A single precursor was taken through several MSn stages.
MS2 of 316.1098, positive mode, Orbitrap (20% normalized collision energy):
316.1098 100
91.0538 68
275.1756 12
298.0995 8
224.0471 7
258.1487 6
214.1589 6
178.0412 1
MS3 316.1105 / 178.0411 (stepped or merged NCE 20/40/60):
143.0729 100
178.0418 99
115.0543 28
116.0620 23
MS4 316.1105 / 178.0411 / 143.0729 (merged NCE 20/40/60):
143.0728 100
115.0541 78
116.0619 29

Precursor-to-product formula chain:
C18H19ClNO2+, minus C8H10O2 gives C10H9ClN+, minus Cl gives C10H9N+
1. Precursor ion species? [M+H]+
2. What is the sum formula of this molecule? C18H18ClNO2
3. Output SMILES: O=C(O)C1CN(Cc2ccccc2)CC1c1ccc(Cl)cc1
4. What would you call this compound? Trans-1-benzyl-4-(4-chlorophenyl)pyrrolidine-3-carboxylic acid
